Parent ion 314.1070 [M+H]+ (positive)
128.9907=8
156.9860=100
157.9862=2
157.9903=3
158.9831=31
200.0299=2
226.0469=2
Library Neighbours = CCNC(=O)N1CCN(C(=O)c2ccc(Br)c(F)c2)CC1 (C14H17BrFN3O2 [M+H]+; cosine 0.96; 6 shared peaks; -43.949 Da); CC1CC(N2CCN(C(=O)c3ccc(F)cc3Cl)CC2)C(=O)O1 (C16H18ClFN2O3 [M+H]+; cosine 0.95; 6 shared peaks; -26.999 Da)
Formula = C14H17ClFN3O2
Smiles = CCNC(=O)N1CCN(C(=O)c2cc(Cl)ccc2F)CC1
Instrument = Bruker timsTOF Pro 2
Collision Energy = 40 eV
Ccs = 168.5
